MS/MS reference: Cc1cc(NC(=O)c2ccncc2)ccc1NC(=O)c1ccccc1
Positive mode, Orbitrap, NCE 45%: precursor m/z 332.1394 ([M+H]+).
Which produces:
105.033,100 [C7H5O+]|332.139,16 [C20H18N3O2+]|106.028,10 [C6H4NO+]|314.129,7 [C20H16N3O+]|226.098,4 [C13H12N3O+]|95.049,4|211.086,4 [C13H11N2O+]|77.038,4 [C6H5+]
